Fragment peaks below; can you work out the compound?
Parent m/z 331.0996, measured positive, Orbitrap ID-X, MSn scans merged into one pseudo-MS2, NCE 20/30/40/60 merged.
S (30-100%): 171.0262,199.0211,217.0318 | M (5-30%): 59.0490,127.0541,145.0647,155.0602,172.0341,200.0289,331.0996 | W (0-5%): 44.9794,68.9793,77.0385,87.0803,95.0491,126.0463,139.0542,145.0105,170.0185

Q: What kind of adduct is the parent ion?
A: [M+H]+
Q: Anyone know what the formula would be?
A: C18H18O4S
Q: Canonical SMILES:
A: CCOC(=O)C(C)(C)Oc1cccc2c3ccccc3[s+]([O-])c12
